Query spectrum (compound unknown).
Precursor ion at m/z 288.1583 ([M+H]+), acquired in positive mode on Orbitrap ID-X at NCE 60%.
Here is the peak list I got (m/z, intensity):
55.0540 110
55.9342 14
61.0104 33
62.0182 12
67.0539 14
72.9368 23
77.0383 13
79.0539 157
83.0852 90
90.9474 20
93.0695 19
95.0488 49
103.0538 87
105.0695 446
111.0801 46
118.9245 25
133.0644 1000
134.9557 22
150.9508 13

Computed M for [M+H]+: 288.1583 - 1.0073 = 287.1510
Mass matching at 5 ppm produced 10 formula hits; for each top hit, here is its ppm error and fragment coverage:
C11H22N5O2P -0.3 ppm, 93%
C10H18FN7O2 +1.5 ppm, 93%
C17H21NO3 -3.9 ppm, 93%
Result: C17H21NO3 (-3.9 ppm, RDBE 8). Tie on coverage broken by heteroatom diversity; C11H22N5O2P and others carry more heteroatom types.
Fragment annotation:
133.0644 C9H9O+, loss of C8H13NO2
111.0801 C7H11O+, loss of C10H11NO2
105.0695 C8H9+, loss of C9H13NO3
103.0538 C8H7+, loss of C9H15NO3
95.0488 C6H7O+, loss of C11H15NO2
83.0852 C6H11+, loss of C11H11NO3
79.0539 C6H7+, loss of C11H15NO3
55.0540 C4H7+, loss of C13H15NO3
Q: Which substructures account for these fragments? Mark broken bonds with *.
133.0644 *Cc1cccc2c1OCC2
111.0801 *C12CCCC1OCC2
Correct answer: O=C(NCc1cccc2c1OCC2)C12CCCC1OCC2 with formula C17H21NO3
